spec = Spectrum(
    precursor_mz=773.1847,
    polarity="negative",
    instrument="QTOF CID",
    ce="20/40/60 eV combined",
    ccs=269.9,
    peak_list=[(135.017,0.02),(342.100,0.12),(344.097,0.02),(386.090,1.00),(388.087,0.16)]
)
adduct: [2M-H]-
neutral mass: 387.0961
formula: C17H17ClF3N3O2
groups: carboxylic acid; tertiary amine; benzene ring; piperidine; pyrazole; trifluoromethyl; aryl chloride
smiles: C(F)(F)(F)c1ccn(C2CCN(Cc3ccc(C(=O)O)c(Cl)c3)CC2)n1
